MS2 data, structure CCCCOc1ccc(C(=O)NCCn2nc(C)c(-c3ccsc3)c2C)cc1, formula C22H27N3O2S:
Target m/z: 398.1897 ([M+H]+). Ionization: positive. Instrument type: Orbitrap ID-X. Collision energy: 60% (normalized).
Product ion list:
high: 121.0281 [C7H5O2+] 164.0705 [C9H10NO2+]
mid: 220.1336 [C13H18NO2+]
low: 177.0912 [C11H13O2+]
